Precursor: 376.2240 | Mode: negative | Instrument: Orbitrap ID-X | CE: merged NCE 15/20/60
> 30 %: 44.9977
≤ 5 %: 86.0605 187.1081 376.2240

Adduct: [M+HCOO]-
Candidate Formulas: C19H29N3O2 (-0.5 ppm), C14H29F4N3O (+3.4 ppm), C16H30FN3O3 (-4.0 ppm); 7 CHNOPSFCl formulas within 5 ppm
Formula: C19H29N3O2
Precursor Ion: C20H30N3O4-
Groups: tertiary amine, urea, benzene ring, pyrrolidine
Smiles: CCCN1CCC(CNC(=O)NC(C)C2COc3ccccc32)C1
